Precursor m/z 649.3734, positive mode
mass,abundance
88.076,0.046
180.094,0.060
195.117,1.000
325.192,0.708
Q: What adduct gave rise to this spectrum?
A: [2M+H]+
Q: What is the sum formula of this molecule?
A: C20H24N2O2
Q: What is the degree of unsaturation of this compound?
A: 10
Q: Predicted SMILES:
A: C1(CO)CCN1C(=O)NC(c1cccc(C)c1)c1cccc(C)c1
Q: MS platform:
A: Bruker timsTOF Pro 2
Q: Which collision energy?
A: 20/40/60 eV combined
Q: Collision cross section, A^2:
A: 262.8
